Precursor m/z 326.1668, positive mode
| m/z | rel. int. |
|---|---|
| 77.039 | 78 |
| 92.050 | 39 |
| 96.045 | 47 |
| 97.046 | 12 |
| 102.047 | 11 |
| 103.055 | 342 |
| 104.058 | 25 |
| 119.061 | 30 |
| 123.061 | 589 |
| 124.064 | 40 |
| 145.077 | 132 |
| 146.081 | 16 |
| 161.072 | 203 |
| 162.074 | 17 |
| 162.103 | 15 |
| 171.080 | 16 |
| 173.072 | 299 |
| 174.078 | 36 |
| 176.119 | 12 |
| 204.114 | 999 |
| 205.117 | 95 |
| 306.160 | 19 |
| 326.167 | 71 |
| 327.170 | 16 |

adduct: [M+H]+
formula: C19H20FN3O
precursor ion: C19H21FN3O+
smiles: Cc1cccn2c(=O)cc(CN(C)C(C)c3ccc(F)cc3)nc12
instrument: Bruker timsTOF Pro 2
collision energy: 20/40/60 eV combined
ccs: 173.8
